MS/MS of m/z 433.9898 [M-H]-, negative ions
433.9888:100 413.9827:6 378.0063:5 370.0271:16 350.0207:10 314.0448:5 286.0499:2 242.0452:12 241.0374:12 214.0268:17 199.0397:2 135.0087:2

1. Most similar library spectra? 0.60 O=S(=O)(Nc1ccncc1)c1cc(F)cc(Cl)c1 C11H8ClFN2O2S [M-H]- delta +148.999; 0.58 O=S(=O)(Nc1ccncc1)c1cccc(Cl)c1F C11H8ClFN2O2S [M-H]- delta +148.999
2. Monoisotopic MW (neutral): 434.9980
3. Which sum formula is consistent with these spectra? C19H11ClFNO6S
4. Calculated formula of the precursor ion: C19H10ClFNO6S-
5. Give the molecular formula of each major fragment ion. 413.9827 C19H9ClNO6S-; 378.0063 C19H8NO6S-
6. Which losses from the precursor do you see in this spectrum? FH (hydrogen fluoride) to 413.9827
7. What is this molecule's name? PGAM1-IN-1
8. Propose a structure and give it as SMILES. O=c1c2c(O)cccc2oc2cc(NS(=O)(=O)c3cccc(Cl)c3F)cc(O)c12
9. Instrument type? Orbitrap ID-X
10. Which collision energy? merged NCE 20/45/60
